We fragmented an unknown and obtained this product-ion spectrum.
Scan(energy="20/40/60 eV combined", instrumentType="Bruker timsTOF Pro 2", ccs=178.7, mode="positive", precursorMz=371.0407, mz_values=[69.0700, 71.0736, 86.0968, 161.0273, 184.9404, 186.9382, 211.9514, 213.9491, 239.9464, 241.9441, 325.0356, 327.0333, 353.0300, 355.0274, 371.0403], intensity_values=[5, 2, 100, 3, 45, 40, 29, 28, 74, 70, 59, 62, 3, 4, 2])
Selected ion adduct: [M+H]+
Determine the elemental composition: C15H16BrFN2O3
Which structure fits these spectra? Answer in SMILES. CC(C)(C)C(NC(=O)c1cc2c(F)cc(Br)cc2[nH]1)C(=O)O
State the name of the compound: (2S)-2-[(6-bromo-4-fluoro-1H-indol-2-yl)formamido]-3,3-dimethylbutanoic acid
